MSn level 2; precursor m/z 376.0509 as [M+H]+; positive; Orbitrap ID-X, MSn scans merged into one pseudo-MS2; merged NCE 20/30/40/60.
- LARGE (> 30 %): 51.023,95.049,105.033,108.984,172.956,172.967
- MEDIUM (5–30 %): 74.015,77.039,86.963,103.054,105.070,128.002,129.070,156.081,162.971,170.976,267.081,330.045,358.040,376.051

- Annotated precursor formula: C19H16Cl2NO3+
- What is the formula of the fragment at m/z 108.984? C6H2Cl+
- Neutral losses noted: H2O (water) to 358.040
- Formula: C19H15Cl2NO3
- SMILES: O=C(O)CCCc1nc(-c2ccc(Cl)c(Cl)c2)c(-c2ccccc2)o1
